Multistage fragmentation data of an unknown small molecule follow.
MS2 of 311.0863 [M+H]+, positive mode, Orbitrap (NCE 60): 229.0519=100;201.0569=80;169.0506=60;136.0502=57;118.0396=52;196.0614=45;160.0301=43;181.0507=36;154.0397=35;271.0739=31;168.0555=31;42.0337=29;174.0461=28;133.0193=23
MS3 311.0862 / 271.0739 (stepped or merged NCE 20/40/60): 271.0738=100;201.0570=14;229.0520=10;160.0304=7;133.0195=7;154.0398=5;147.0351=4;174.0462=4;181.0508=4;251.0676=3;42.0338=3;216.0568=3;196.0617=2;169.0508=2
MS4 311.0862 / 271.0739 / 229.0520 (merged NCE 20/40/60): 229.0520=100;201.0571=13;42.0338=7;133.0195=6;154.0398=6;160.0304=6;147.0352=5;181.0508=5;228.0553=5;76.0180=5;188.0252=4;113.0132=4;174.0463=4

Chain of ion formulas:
C12H10F3N6O+, minus F2H2 gives C12H8FN6O+, minus CH2N2 gives C11H6FN4O+
FORMULA	C12H9F3N6O
SMILES	Cn1cc(NC(=O)c2ccc3nncn3c2)c(C(F)(F)F)n1
